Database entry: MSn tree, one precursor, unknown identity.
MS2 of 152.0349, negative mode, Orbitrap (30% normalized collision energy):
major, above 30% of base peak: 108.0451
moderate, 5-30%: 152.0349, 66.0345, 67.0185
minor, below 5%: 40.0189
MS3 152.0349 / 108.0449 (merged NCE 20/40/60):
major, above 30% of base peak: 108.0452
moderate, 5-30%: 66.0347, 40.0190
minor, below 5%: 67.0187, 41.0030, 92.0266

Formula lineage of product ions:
C7H6NO3-, minus CO2 gives C6H6NO-
adduct: [M-H]-
formula: C7H7NO3
class: Benzoic acids and derivatives
smiles: Nc1ccc(C(=O)O)c(O)c1
name: 4-Aminosalicylic acid
